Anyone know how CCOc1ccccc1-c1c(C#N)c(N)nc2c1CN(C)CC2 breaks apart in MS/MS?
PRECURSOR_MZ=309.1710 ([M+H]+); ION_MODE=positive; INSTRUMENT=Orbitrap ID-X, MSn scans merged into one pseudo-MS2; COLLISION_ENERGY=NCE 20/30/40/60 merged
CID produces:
INTENSE (over 30%): [210.103 [C13H12N3+]; 238.097 [C14H12N3O+]; 266.129 [C16H16N3O+]; 309.171 [C18H21N4O+]]
MODERATE (5 to 30%): [44.049 [C2H6N+]; 134.071; 176.071; 194.071 [C12H8N3+]; 208.087 [C13H10N3+]; 221.095; 222.103 [C14H12N3+]; 225.102 [C14H13N2O+]; 236.082 [C14H10N3O+]; 237.090 [C14H11N3O+]]
